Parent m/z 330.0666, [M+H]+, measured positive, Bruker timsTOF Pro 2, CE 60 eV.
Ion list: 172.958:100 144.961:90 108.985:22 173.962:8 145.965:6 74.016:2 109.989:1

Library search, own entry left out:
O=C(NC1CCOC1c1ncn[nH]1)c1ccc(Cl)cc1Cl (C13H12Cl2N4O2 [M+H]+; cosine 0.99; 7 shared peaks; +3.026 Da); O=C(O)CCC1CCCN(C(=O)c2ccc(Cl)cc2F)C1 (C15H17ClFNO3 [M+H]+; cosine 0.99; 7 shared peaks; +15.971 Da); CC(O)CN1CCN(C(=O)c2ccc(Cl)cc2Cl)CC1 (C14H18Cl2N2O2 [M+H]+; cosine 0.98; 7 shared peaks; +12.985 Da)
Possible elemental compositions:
C15H17Cl2NO3 (+2.4 ppm), C10H19NO7S2 (-2.9 ppm), C11H10ClF2N7O (-3.1 ppm), C12H13F5NO2P (-3.3 ppm), C13H14Cl2FN5 (-5.2 ppm); 82 CHNOPSFCl formulas within 10 ppm
Which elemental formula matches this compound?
C15H17Cl2NO3
Which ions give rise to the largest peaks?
172.958 C7H3Cl2O+, 144.961 C6H3Cl2+, 108.985 C6H2Cl+
RDB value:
7
What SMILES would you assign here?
C1(CC(=O)O)CCCN(C(=O)c2ccc(Cl)cc2Cl)CC1
